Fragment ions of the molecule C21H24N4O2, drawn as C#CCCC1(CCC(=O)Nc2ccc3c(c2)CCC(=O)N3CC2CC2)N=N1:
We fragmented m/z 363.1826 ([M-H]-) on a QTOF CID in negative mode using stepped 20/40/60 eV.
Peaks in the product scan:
93.071 203 C7H9-
119.051 48 C8H7O-
147.056 36 C8H7N2O-
159.056 57 C9H7N2O-
160.064 999 C9H8N2O-
185.036 34 C10H5N2O2-
187.051 223 C10H7N2O2-
215.119 646 C13H15N2O-
241.099 218 C14H13N2O2-
295.146 159 C18H19N2O2-
335.177 291 C21H23N2O2-
363.184 86 C21H23N4O2-
Ion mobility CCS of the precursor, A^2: 196.2
